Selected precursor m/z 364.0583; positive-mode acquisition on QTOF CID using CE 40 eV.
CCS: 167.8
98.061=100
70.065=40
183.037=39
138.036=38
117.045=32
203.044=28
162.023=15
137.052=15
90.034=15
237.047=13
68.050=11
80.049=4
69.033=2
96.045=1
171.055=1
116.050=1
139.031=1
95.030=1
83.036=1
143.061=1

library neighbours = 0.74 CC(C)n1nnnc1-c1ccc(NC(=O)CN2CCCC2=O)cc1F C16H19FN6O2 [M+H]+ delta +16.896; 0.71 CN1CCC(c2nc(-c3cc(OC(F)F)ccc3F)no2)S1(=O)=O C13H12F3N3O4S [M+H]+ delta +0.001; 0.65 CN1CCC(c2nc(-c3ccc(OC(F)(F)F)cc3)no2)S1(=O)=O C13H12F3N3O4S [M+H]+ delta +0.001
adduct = [M+H]+
formula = C13H12F3N3O4S
fragments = 237.047 C11H7F2N2O2+, 203.044 C8H6F3N2O+, 183.037 C8H5F2N2O+, 70.065 C4H8N+, 68.050 C4H6N+
smiles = CN1CCC(c2nc(-c3ccccc3OC(F)(F)F)no2)S1(=O)=O
